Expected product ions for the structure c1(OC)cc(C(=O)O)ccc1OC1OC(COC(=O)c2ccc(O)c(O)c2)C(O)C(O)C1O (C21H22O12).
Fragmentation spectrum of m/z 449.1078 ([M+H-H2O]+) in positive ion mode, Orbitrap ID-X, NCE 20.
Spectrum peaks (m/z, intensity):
147.0434:20[C9H7O2+] 287.0544:10 287.0904:8[C16H15O5+] 329.0652:30[C17H13O7+] 383.0765:9[C20H15O8+] 413.0861:22[C21H17O9+] 431.0966:36[C21H19O10+] 449.1071:100[C21H21O11+]
